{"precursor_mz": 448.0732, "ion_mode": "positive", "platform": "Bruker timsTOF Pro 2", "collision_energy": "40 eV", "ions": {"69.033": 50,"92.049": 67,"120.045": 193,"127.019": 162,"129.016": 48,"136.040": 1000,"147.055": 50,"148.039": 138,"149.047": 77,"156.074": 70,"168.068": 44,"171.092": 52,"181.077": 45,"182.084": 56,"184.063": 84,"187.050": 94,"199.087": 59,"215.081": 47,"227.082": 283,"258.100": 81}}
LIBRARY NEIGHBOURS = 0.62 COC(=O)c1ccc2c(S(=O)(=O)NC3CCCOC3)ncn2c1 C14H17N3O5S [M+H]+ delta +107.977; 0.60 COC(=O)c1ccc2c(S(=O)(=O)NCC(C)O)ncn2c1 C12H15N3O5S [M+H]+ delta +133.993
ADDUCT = [M+H]+
FORMULA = C20H18ClN3O5S
SMILES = COc1ccc(NC(=O)c2cc(C3CC3)on2)cc1S(=O)(=O)Nc1ccccc1Cl
